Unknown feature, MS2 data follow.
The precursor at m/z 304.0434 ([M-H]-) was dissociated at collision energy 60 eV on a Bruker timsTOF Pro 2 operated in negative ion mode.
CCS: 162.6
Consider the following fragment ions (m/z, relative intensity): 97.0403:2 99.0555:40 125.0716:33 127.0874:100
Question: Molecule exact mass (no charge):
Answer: 305.0504
Question: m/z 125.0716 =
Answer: C6H9N2O-
Question: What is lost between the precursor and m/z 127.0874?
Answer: C4H3NO3S2
Question: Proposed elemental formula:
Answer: C10H15N3O4S2
Question: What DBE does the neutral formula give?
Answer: 5
Question: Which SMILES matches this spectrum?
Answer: CNC(=O)C1CCCN1S(=O)(=O)c1sc(=O)[nH]c1C
